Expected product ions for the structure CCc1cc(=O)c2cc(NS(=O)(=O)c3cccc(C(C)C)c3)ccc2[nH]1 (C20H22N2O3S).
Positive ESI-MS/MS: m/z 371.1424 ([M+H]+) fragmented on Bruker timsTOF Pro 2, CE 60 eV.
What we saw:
118.066	27
145.077	47
146.061	265
161.084	999
173.072	100
187.087	39
188.095	151
